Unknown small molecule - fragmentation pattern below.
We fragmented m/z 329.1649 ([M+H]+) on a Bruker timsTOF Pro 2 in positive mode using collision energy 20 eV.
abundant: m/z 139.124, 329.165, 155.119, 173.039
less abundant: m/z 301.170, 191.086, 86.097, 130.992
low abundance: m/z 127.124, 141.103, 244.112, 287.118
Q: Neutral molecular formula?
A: C14H24N4O3S
Q: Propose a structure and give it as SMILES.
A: n1(C(C)C)cc(S(=O)(=O)N2C(C)C(=O)N(C)C(C)C2C)cn1
Q: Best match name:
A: 1,3,5,6-tetramethyl-4-{[1-(propan-2-yl)-1H-pyrazol-4-yl]sulfonyl}piperazin-2-one
